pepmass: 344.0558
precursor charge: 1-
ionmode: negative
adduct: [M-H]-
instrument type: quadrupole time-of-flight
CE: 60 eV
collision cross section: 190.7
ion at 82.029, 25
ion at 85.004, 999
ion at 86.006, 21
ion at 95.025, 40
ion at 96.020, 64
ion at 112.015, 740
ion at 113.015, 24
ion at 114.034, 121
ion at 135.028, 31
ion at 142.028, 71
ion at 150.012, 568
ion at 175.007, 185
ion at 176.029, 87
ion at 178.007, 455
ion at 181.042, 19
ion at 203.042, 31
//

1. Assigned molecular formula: C15H12ClN5O3
2. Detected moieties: amide, nitro, benzene ring, indole, pyrazole, aryl chloride
3. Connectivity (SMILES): O=C(c1n[nH]cc1[N+](=O)[O-])N1CCn2c(cc3cc(Cl)ccc32)C1
4. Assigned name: 3-{8-chloro-1H,2H,3H,4H-pyrazino[1,2-a]indole-2-carbonyl}-4-nitro-1H-pyrazole
